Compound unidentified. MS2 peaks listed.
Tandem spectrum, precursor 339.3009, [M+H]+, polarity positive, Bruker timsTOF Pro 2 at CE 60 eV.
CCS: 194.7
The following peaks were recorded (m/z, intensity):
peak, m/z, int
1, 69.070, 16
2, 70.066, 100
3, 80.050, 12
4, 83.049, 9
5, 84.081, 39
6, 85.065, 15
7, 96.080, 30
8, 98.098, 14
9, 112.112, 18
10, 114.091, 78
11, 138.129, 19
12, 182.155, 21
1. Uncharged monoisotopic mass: 338.2933
2. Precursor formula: C20H39N2O2+
3. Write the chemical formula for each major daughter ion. 182.155 C11H20NO+, 114.091 C6H12NO+, 96.080 C6H10N+, 84.081 C5H10N+, 70.066 C4H8N+
4. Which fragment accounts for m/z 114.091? C6H12NO+
5. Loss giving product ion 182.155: C9H19NO
6. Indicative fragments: 84.081 = tetrahydropyridinium (piperidine type)
7. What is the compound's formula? C20H38N2O2
8. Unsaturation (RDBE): 3
9. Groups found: secondary amine, tertiary amine, piperidine
10. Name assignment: N-{[(2S,3R)-2-tert-butyloxolan-3-yl]methyl}-3-methyl-1-[(oxolan-2-yl)methyl]piperidin-4-amine
11. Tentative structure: CC1CN(CC2CCCO2)CCC1NCC1CCOC1C(C)(C)C
